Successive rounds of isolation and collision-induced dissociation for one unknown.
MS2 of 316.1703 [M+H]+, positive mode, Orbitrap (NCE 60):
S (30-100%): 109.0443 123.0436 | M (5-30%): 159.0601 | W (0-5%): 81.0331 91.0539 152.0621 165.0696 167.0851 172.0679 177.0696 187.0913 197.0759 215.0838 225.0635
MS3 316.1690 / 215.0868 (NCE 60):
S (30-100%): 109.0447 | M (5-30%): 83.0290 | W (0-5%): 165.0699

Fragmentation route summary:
C19H23FNO2+, minus C5H11NO gives C14H12FO+
formula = C19H22FNO2
smiles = Fc1ccccc1COc1cccc(CNCC2CCCO2)c1
name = N-{3-[(2-fluorobenzyl)oxy]benzyl}-N-(tetrahydro-2-furanylmethyl)amine
